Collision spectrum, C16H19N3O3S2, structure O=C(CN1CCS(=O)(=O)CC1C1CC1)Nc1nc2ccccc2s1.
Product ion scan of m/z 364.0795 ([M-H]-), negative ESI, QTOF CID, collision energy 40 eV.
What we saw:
78.986 2 CH3O2S-
149.018 100 C7H5N2S-
206.040 17 C9H8N3OS-
232.056 8 C11H10N3OS-
258.071 7 C13H12N3OS-
272.087 6 C14H14N3OS-
364.081 3 C16H18N3O3S2-
CCS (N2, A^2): 186.6
